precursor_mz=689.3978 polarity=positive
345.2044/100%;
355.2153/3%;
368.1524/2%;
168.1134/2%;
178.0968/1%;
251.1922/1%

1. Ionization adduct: [2M+H]+
2. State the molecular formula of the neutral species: C17H24N6O2
3. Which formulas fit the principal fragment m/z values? 345.2044 C17H25N6O2+
4. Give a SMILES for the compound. c1cc(C(=O)N2CCCC(n3ncc(N(C)C(C)C)cc3=O)C2)n[nH]1
5. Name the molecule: 5-[methyl(propan-2-yl)amino]-2-[1-(1H-pyrazole-3-carbonyl)piperidin-3-yl]-2,3-dihydropyridazin-3-one
6. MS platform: Bruker timsTOF Pro 2
7. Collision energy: 40 eV
8. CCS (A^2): 255.3
